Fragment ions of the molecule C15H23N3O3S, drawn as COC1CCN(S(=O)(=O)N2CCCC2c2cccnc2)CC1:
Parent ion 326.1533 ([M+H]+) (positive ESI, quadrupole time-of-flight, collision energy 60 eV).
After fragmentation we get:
ms2 <- data.frame(peak_mz = c(147.092, 145.076, 132.068, 130.066, 120.081, 119.061, 118.065, 117.058, 106.065, 105.045, 104.050, 93.058, 92.051, 91.055, 82.066, 80.050, 79.042, 78.034),
  i = c(24, 6, 4, 11, 5, 100, 49, 18, 5, 36, 3, 22, 6, 13, 5, 10, 9, 6),
  assignment = c("C9H11N2+", "C9H9N2+", "C8H8N2+", "C9H8N+", "C8H10N+", "C7H7N2+", "C8H8N+", "C8H7N+", "C7H8N+", "C6H5N2+", "C7H6N+", "C6H7N+", "C6H6N+", "C7H7+", "C5H8N+", "C5H6N+", "C5H5N+", "C5H4N+"))
Ion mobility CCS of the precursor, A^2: 178.6
